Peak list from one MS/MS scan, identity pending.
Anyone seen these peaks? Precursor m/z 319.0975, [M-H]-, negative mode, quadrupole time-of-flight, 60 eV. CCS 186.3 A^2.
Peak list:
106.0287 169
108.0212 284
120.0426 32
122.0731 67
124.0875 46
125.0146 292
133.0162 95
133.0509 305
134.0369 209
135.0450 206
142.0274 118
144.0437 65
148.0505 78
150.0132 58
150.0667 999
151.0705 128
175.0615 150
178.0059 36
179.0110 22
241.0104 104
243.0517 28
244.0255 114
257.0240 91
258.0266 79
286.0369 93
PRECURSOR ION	C15H16ClN4O2-
FRAGMENTS	286.0369 C14H9ClN3O2-; 257.0240 C12H6ClN4O-; 175.0615 C8H7N4O-; 150.0667 C7H8N3O-; 148.0505 C7H6N3O-; 133.0509 C6H5N4-; 133.0162 C5HN4O-; 108.0212 C4H2N3O-
FORMULA	C15H17ClN4O2
RDBE	9
SMILES	Cc1cc(Cl)ccc1C(=O)Nc1c(C(C)C)n[nH]c1C(N)=O
